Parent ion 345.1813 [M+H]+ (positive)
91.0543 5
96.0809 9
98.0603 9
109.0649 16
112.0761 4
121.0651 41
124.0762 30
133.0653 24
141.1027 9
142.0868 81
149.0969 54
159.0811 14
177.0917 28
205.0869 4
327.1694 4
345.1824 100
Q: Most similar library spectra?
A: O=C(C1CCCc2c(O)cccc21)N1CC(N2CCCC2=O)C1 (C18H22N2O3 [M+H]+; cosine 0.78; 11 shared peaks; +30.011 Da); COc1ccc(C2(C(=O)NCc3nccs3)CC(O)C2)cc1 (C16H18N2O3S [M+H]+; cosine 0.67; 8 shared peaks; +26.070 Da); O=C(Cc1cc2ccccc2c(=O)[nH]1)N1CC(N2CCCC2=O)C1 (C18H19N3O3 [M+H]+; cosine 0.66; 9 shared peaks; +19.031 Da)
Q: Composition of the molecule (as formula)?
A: C19H24N2O4
Q: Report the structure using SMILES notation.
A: COc1ccc(C2(C(=O)N3CC(N4CCCC4=O)C3)CC(O)C2)cc1
Q: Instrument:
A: Bruker timsTOF Pro 2
Q: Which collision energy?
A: stepped 20/40/60 eV
Q: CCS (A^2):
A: 183.4
